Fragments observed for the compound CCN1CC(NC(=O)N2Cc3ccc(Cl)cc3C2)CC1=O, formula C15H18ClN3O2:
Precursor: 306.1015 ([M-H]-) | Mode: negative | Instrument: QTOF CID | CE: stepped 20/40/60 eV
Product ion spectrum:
116.051 2
125.016 6
125.072 3
150.012 85
152.028 2
195.033 6
306.102 100
Collision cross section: 178.8
